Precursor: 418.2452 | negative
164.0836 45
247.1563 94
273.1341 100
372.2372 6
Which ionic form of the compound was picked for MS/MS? [M+HCOO]-. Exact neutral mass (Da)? 373.2478. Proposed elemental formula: C20H31N5O2. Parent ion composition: C21H32N5O4-. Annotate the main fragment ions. 372.2372 C20H30N5O2-; 273.1341 C14H17N4O2-; 247.1563 C13H19N4O-; 164.0836 C8H10N3O-. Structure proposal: O=C(NC1CCCCC1)NC1CCN(C(=O)C2CCc3cn[nH]c3C2)CC1. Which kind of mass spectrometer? Bruker timsTOF Pro 2. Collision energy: 40 eV. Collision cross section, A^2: 208.2.
